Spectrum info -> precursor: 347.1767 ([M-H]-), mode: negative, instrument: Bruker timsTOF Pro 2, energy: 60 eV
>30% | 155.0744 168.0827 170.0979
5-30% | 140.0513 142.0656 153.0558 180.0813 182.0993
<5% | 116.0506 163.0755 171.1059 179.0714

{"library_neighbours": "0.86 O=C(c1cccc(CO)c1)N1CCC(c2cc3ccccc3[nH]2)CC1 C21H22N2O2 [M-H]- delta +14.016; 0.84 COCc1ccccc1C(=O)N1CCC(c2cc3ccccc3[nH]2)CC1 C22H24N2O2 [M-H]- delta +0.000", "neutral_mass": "348.1838", "formula": "C22H24N2O2", "fragments": "170.0979 C12H12N-, 168.0827 C12H10N-, 155.0744 C11H9N-", "smiles": "COCc1cccc(C(=O)N2CCC(c3cc4ccccc4[nH]3)CC2)c1"}
